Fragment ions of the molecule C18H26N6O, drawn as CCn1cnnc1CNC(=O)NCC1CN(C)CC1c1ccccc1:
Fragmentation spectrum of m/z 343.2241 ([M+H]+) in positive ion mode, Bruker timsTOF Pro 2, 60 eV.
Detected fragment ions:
ms2 = [(70.0404, 8, "C2H4N3+"), (82.0404, 32, "C3H4N3+"), (83.0608, 4, "C4H7N2+"), (83.0730, 3, "C5H9N+"), (91.0544, 23, "C7H7+"), (98.0714, 18, "C4H8N3+"), (110.0717, 100, "C5H8N3+"), (115.0544, 7, "C9H7+"), (116.0620, 3, "C9H8+"), (117.0704, 8, "C9H9+"), (127.0984, 4, "C5H11N4+"), (128.0626, 5, "C10H8+"), (129.0696, 6, "C10H9+"), (131.0860, 23, "C10H11+"), (141.0705, 4, "C11H9+"), (153.0779, 16, "C6H9N4O+"), (157.0896, 4, "C11H11N+"), (172.1125, 9, "C12H14N+"), (174.1281, 7, "C12H16N+"), (217.1334, 3, "C13H17N2O+")]
